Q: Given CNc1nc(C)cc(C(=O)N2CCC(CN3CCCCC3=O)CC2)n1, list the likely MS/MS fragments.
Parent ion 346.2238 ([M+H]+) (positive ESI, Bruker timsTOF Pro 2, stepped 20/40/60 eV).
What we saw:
BEGIN PEAKS
81.0445  10
84.0805  14 C5H10N+
95.0605  25 C5H7N2+
112.0760  9 C6H10NO+
122.0716  37 C6H8N3+
180.1388  5 C11H18NO+
247.1554  4 C13H19N4O+
346.2244  100 C18H28N5O2+
END PEAKS
